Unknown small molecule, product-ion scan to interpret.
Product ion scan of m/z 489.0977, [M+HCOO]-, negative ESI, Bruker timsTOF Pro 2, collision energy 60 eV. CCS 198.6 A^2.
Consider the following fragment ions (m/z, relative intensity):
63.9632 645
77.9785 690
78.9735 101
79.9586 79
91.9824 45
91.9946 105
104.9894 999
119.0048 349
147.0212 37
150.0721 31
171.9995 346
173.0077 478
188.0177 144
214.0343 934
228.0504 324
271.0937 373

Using [M+HCOO]-, the arithmetic 489.0977 - 44.9982 gives 444.0995 Da for M.
Only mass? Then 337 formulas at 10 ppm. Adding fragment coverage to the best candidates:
C14H20N8O5S2 -0.7 ppm, 100%
C21H20N2O7S +0.8 ppm, 100%
C19H22F2N2O4S2 +1.3 ppm, 100%
Spectrum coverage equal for C19H22F2N2O4S2 and C14H20N8O5S2. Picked C19H22F2N2O4S2, +1.3 ppm, RDBE 9.
What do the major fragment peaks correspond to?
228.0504 C10H11FNO2S-, loss of C10H12FNO4S
214.0343 C9H9FNO2S-, loss of C11H14FNO4S
173.0077 C7H6FO2S-, loss of C13H17FN2O4S
171.9995 C7H5FO2S-, loss of C13H18FN2O4S
104.9894 C2H3NO2S-, loss of C18H20F2NO4S
77.9785 CH2O2S-, loss of C19H21F2N2O4S
63.9632 O2S-, loss of C20H23F2N2O4S
Verdict: CC1CN(S(=O)(=O)Cc2ccc(F)cc2)CCN1S(=O)(=O)Cc1ccc(F)cc1 (formula C19H22F2N2O4S2).
